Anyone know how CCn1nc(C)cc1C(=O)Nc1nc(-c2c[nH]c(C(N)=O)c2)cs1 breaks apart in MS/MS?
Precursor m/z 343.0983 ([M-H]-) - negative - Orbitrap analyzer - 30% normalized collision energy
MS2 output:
**>30%** 326.0712
**5-30%** 300.0920 215.9868 343.0980 177.0776
**<5%** 299.0601 188.9995
